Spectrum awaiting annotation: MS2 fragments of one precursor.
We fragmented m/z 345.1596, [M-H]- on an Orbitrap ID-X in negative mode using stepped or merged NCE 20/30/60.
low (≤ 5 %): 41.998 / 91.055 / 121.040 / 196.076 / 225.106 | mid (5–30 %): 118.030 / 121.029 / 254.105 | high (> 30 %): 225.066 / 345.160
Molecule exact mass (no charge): 346.1681. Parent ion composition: C22H21N2O2-. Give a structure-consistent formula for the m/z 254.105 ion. C15H14N2O2-. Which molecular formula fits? C22H22N2O2. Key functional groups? amide; benzene ring; pyridine. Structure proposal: CCOc1ccc(C(Cc2ccccc2)NC(=O)c2ccncc2)cc1.
